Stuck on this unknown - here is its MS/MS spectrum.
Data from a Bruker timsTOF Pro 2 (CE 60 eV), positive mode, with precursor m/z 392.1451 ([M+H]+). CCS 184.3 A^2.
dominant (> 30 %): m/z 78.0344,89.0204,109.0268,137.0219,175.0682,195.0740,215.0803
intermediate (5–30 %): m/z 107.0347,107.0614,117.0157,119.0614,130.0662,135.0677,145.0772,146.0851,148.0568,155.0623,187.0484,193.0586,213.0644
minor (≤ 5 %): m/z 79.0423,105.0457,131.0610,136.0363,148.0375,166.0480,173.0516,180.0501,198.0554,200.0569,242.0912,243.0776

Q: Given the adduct [M+H]+, what is the neutral mass? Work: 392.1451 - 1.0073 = 391.1378 Da.
Tolerance 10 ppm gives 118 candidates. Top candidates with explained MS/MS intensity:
C14H17F4N7O2 -0.4 ppm, 99%
C11H21N9O5S -2.1 ppm, 99%
C16H21ClF3N5O -2.2 ppm, 100%
C17H16F3N7O +2.5 ppm, 100%
C19H22FN3O3S +3.2 ppm, 100%
Result: C17H16F3N7O (+2.5 ppm, RDBE 12). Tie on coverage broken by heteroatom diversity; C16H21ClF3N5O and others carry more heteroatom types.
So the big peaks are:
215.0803 C10H10F3N2+, loss of C7H7N5O
213.0644 C10H8F3N2+, loss of C7H9N5O
193.0586 C7H8F3N2O+, loss of C10H9N5
109.0268 C4H4F3+, loss of C13H13N7O
89.0204 C4H3F2+, loss of C13H14FN7O
Parts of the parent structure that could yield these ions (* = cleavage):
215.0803 *C1(C(F)(F)F)CCN(c2ccccn2)C1
213.0644 *C1(C(F)(F)F)CCN(c2ccccn2)C1
Everything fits FC(F)(F)C1(c2nc(-c3nnc(C4CC4)[nH]3)no2)CCN(c2ccccn2)C1, a C17H16F3N7O molecule.
